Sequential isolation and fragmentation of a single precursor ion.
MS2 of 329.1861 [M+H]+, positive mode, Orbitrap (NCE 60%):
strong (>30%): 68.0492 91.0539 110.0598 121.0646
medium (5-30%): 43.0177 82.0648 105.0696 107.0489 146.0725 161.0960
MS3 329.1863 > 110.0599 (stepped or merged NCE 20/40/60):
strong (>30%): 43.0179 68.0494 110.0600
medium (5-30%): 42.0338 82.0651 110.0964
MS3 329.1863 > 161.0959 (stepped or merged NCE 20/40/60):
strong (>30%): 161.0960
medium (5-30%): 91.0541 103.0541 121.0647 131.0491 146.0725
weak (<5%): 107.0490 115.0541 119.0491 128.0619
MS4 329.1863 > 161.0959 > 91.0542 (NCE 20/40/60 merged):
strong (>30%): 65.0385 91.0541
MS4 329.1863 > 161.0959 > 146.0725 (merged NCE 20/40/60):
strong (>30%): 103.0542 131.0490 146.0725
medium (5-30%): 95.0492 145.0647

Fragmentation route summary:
C19H25N2O3+ -(C13H17NO2)-> C6H8NO+
C19H25N2O3+ -(C8H12N2O2)-> C11H13O+ -(C4H6O)-> C7H7+
C19H25N2O3+ -(C8H12N2O2)-> C11H13O+ -(CH3)-> C10H10O+
Formula: C19H24N2O3
Smiles: COc1ccc(C2CCN(C(=O)CCc3c(C)noc3C)C2)cc1
